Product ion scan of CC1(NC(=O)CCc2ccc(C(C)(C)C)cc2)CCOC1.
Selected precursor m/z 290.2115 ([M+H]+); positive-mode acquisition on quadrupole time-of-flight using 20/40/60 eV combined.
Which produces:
+++ >30%	290.2123 [C18H28NO2+]
++ 5-30%	133.0654 [C9H9O+]; 147.1174 [C11H15+]; 105.0704 [C8H9+]; 102.0919 [C5H12NO+]; 117.0706 [C9H9+]; 132.0933 [C10H12+]; 85.0655 [C5H9O+]; 91.0548 [C7H7+]; 150.0919 [C9H12NO+]
+ <5%	119.0863 [C9H11+]; 115.0547 [C9H7+]
Ion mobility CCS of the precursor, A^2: 169.7
